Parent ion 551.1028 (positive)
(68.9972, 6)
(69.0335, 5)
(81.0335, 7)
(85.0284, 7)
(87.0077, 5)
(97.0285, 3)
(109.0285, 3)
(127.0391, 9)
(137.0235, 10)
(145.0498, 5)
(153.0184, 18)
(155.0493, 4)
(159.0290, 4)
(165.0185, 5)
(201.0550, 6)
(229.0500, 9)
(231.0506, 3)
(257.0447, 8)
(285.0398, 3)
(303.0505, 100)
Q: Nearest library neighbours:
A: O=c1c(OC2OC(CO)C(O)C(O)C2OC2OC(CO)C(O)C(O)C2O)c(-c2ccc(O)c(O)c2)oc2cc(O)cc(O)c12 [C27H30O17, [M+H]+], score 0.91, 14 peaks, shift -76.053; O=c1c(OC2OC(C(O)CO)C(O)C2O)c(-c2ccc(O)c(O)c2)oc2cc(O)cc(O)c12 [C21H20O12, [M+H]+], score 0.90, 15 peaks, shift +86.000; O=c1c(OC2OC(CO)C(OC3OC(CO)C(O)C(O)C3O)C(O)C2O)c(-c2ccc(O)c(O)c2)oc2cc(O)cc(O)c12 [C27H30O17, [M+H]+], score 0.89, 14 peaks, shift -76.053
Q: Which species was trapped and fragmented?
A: [M+H]+
Q: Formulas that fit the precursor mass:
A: C30H28ClO2PS2 (-0.3 ppm), C24H22O15 (-0.6 ppm), C28H26Cl2F2O3S (+1.4 ppm), C19H29Cl2F5O6S (-4.9 ppm), C14H25F3N2O15S (+5.0 ppm); 404 CHNOPSFCl formulas within 5 ppm
Q: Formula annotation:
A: C24H22O15
Q: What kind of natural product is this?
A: Shikimates and Phenylpropanoids > Flavonoids
Q: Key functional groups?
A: carboxylic acid; ester; phenol; alcohol; glycoside; benzene ring
Q: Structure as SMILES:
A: O=C(O)CC(=O)OCC1OC(Oc2c(-c3ccc(O)c(O)c3)oc3cc(O)cc(O)c3c2=O)C(O)C(O)C1O
Q: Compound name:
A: Quercetin 3-O-malonylglucoside
Q: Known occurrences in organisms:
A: Morus alba
Q: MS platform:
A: Orbitrap ID-X, MSn scans merged into one pseudo-MS2
Q: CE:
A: stepped or merged NCE 15/20/40/60
